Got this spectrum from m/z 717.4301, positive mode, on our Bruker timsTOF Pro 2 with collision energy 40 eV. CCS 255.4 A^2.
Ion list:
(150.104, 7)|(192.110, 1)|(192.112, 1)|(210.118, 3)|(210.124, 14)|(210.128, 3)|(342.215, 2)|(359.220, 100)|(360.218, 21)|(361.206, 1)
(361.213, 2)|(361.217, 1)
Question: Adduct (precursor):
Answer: [2M+H]+
Question: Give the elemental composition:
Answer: C18H26N6O2
Question: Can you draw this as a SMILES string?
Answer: Cc1noc(CC2(O)CCCN(Cc3nnc(C4CC4)n3C3CC3)C2)n1
